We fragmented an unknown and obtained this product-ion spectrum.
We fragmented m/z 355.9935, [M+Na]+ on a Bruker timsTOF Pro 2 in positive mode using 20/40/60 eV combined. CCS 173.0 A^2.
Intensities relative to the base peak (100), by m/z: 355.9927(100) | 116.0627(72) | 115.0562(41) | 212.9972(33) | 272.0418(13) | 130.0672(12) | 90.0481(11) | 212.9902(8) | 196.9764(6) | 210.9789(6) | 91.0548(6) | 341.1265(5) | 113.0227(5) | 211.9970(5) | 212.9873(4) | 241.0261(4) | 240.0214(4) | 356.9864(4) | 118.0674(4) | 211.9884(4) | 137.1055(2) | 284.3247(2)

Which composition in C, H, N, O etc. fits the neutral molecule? C12H16BrNO3S. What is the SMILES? COCCS(=O)(=O)NC1(c2ccc(Br)cc2)CC1.
